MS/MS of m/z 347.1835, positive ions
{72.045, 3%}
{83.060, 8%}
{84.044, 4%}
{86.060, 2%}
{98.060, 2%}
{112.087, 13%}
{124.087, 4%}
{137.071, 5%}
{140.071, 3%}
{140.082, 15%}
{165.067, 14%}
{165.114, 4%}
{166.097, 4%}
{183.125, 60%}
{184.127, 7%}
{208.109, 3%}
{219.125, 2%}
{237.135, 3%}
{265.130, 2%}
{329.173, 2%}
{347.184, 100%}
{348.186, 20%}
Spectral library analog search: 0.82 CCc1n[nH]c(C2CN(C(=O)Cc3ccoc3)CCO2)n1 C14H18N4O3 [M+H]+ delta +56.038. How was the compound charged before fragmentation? [M+H]+. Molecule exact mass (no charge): 346.1753. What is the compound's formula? C16H22N6O3. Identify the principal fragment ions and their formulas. 183.125 C8H15N4O+, 165.114 C8H13N4+, 165.067 C8H9N2O2+, 140.082 C6H10N3O+, 137.071 C7H9N2O+, 124.087 C6H10N3+, 112.087 C5H10N3+, 83.060 C4H7N2+. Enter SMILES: CCc1n[nH]c(C2CN(C(=O)CCc3nc(C4CC4)no3)CCO2)n1. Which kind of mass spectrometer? Bruker timsTOF Pro 2. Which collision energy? 20/40/60 eV combined. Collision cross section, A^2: 172.4.
